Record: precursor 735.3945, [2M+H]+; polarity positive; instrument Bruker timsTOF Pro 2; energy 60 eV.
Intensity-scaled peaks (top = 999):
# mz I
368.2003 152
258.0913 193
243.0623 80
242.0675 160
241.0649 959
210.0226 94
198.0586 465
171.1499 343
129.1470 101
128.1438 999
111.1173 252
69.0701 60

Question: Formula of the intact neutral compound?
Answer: C18H29N3O3S
Question: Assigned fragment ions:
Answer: 368.2003 C18H30N3O3S+, 210.0226 C9H8NO3S+, 198.0586 C9H12NO2S+, 171.1499 C9H19N2O+, 128.1438 C8H18N+, 111.1173 C8H15+, 69.0701 C5H9+
Question: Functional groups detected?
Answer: sulfonamide; urea; benzene ring
Question: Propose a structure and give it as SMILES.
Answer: O=S(=O)(NC)c1cccc(C(C)NC(=O)NC2CCC(C)(C)CC2)c1
